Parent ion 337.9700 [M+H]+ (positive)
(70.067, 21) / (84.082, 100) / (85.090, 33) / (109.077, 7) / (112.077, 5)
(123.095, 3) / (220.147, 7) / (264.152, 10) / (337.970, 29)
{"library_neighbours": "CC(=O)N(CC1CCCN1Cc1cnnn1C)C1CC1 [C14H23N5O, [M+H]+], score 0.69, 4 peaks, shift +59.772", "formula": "C10H12BrNO5S", "groups": "carboxylic acid; sulfonamide; furan; aryl bromide", "smiles": "o1c(C(=O)O)cc(S(=O)(=O)N(CC)C2CC2)c1Br", "instrument": "Bruker timsTOF Pro 2", "collision_energy": "stepped 20/40/60 eV", "ccs": "158.3"}
